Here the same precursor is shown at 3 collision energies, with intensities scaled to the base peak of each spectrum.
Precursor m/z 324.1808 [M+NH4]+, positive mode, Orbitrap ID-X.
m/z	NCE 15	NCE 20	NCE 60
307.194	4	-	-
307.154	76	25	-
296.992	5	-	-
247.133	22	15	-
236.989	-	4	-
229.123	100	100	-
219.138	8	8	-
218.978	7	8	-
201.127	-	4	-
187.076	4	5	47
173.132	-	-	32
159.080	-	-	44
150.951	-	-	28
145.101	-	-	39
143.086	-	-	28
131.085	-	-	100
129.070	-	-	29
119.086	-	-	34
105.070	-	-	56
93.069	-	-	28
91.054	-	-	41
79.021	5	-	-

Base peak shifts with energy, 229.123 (C15H17O2+) first, then 131.085 (C10H11+) at the top of the ramp.
Propose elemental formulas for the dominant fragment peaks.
307.154 C17H23O5+, 247.133 C15H19O3+, 229.123 C15H17O2+, 187.076 C12H11O2+, 173.132 C13H17+, 159.080 C11H11O+, 145.101 C11H13+, 143.086 C11H11+
Assigned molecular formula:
C17H22O5
Natural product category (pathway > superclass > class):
Terpenoids > Sesquiterpenoids > Eudesmane sesquiterpenoids
Proposed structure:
C=C1CCC(OC(C)=O)C2(C)CC3(O)OC(=O)C(C)=C3CC12
What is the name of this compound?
(9a-hydroxy-3,8a-dimethyl-5-methylidene-2-oxo-4,4a,6,7,8,9-hexahydrobenzo[f][1]benzofuran-8-yl) acetate
